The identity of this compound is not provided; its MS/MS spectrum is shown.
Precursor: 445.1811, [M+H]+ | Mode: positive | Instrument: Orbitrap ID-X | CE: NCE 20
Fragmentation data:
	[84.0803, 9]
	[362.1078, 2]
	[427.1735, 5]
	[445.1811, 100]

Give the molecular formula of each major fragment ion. 84.0803 C5H10N+
Which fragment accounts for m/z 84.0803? C5H10N+
Candidate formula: C25H30Cl2N2O
Double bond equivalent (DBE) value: 11
What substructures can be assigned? alcohol; secondary amine; benzene ring; pyridine; piperidine; aryl chloride
Report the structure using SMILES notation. OC(c1cc(C23CC4CC(CC(C4)C2)C3)nc2c(Cl)cc(Cl)cc12)C1CCCCN1
